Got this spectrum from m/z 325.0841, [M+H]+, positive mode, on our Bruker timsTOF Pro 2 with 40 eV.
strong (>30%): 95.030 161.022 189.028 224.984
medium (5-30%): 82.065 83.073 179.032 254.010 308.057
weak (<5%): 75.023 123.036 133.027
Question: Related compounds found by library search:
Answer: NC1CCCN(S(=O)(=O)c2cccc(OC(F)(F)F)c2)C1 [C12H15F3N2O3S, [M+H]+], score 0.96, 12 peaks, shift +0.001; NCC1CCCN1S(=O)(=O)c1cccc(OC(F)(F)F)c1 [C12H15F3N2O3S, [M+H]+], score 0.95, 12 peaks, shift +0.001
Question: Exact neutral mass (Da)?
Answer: 324.0755
Question: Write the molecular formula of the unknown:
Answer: C12H15F3N2O3S
Question: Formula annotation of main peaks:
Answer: 308.057 C12H13F3NO3S+; 254.010 C8H7F3NO3S+; 224.984 C7H4F3O3S+; 161.022 C7H4F3O+; 83.073 C5H9N+; 82.065 C5H8N+
Question: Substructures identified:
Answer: primary amine; sulfonamide; benzene ring; pyrrolidine; trifluoromethyl
Question: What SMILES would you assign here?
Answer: NCC1CCN(S(=O)(=O)c2cccc(OC(F)(F)F)c2)C1
